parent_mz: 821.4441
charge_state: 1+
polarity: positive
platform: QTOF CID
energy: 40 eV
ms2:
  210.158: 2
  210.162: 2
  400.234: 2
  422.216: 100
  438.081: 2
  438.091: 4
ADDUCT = [2M+Na]+
FORMULA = C21H29N5O3
FRAGMENTS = 422.216 C21H29N5NaO3+
SMILES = COc1cc(-c2noc(CN3CCN(C(=O)N4CCCCC4)CC3)n2)ccc1C
